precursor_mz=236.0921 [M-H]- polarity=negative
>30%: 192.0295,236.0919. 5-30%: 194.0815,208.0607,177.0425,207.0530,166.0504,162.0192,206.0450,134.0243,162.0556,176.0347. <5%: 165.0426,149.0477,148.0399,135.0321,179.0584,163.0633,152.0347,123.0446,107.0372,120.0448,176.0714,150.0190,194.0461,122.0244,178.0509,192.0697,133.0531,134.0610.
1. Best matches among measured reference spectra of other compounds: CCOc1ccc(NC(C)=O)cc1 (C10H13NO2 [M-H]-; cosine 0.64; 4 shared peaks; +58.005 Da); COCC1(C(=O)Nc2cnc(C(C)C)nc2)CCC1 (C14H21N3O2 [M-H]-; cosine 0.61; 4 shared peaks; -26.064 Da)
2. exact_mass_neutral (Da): 237.1001
3. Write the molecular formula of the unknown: C12H15NO4
4. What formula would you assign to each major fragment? 208.0607 C10H10NO4-, 207.0530 C10H9NO4-, 194.0815 C10H12NO3-, 192.0295 C9H6NO4-, 177.0425 C9H7NO3-
5. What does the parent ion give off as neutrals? C2H4 (ethylene) to 208.0607; C2H2O (ketene) to 194.0815
6. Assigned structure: CCOc1cc(NC(C)=O)ccc1C(=O)OC
7. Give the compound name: Ethopabate
8. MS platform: Orbitrap ID-X
9. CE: NCE 30
